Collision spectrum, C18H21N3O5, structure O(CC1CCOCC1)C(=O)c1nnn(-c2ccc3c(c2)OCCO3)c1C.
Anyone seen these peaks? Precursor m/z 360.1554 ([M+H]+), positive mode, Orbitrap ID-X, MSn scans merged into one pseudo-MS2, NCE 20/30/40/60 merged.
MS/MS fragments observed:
41.0386 18
43.0179 11
69.0698 20
99.0804 100
160.0393 23
188.0707 17
216.0657 64
262.0824 16
